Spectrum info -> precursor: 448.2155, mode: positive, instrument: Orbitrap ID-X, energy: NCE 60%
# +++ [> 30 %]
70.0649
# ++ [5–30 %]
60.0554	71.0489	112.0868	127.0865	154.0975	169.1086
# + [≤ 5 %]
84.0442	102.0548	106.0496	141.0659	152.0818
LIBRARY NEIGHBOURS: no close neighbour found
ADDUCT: [M+H]+
NEUTRAL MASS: 447.2078
FORMULA: C16H29N7O8
FRAGMENTS: 169.1086 C7H13N4O+, 112.0868 C5H10N3+, 70.0649 C4H8N+
SMILES: NC(N)=NCCCC(N)C(=O)NCC(=O)NC(CCC(=O)O)C(=O)NC(CO)C(=O)O
NAME: Arg-gly-glu-ser
